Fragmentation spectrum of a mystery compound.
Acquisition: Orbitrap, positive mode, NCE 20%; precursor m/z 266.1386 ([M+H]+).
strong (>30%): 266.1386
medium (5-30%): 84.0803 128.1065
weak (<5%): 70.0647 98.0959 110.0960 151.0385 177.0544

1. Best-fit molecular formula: C14H19NO4
2. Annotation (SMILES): OC(COc1ccc2c(c1)OCO2)CN1CCCC1
